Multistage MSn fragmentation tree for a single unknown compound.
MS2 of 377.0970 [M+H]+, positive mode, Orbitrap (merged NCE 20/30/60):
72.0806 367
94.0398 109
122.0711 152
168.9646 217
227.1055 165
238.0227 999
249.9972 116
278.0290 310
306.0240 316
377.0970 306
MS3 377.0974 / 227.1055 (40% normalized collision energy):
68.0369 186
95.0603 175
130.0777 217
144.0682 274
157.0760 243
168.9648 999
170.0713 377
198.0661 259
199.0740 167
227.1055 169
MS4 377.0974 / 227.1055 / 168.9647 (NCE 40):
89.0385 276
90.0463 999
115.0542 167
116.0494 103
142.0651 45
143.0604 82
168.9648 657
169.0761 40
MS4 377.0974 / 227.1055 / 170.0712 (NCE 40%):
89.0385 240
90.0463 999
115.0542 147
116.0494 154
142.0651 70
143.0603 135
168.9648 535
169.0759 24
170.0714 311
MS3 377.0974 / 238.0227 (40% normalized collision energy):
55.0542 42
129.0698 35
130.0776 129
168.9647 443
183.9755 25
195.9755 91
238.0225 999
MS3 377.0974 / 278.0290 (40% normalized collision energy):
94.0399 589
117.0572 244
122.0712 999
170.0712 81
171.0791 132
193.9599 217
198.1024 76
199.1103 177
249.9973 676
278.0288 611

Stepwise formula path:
C17H22BrN4O+, minus C4H9BrN gives C13H13N3O+
C17H22BrN4O+, minus C6H9N3O gives C11H13BrN+
C17H22BrN4O+, minus C5H9NO gives C12H13BrN3+
1. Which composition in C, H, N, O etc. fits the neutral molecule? C17H21BrN4O
2. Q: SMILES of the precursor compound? CCn1cc(NC(=O)C(c2ccc(Br)cc2)N2CCCC2)cn1
